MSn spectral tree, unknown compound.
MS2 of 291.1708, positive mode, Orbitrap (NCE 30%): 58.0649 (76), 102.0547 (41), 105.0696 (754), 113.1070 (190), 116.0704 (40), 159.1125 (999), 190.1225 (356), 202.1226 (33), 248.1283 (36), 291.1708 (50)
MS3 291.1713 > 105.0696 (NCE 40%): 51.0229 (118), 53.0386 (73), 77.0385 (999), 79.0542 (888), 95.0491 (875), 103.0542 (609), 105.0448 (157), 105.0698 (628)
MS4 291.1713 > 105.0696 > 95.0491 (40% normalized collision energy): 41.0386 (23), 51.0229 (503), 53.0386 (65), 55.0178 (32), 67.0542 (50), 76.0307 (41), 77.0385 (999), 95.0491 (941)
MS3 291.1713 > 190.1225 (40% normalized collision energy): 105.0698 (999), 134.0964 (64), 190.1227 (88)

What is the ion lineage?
C16H23N2O3+ -(C8H14N2O3)-> C8H9+
C16H23N2O3+ -(C4H7NO2)-> C12H16NO+
State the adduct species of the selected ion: [M+H]+. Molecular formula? C16H22N2O3. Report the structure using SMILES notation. CC(C(=O)N1CCCN(CC(=O)O)CC1)c1ccccc1.
